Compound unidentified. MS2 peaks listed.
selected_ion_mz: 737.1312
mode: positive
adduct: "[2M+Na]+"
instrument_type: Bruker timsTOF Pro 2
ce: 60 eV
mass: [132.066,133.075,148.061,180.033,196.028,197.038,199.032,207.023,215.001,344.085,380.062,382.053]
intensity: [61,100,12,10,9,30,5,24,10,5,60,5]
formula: C15H17ClFN3O2S
smiles: CC(C)n1cnc(S(=O)(=O)N2CCCc3cc(Cl)cc(F)c32)c1
name: 6-chloro-8-fluoro-1-{[1-(propan-2-yl)-1H-imidazol-4-yl]sulfonyl}-1,2,3,4-tetrahydroquinoline
